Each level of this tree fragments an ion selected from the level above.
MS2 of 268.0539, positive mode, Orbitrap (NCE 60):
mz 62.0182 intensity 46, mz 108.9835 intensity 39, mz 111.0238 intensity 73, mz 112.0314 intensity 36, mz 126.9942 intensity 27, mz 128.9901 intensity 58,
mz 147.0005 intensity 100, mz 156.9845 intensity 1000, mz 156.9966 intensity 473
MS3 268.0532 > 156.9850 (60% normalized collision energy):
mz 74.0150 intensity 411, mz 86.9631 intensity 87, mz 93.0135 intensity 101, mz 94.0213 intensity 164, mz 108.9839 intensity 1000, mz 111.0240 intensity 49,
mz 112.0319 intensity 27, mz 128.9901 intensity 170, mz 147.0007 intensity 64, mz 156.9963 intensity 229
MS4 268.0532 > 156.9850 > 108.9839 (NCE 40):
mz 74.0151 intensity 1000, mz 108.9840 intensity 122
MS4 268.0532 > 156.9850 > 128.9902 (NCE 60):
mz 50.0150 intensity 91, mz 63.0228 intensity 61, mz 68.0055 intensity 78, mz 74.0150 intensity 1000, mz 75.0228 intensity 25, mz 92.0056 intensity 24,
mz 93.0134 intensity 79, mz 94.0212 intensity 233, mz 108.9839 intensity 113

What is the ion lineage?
C13H12ClFNO2+ -(C6H9NO)-> C7H3ClFO+ -(CHFO)-> C6H2Cl+
C13H12ClFNO2+ -(C6H9NO)-> C7H3ClFO+ -(CO)-> C6H3ClF+
ADDUCT: [M+H-H2O]+
FORMULA: C13H13ClFNO3
SMILES: O=C(O)C1CCCN(C(=O)c2cc(Cl)ccc2F)C1
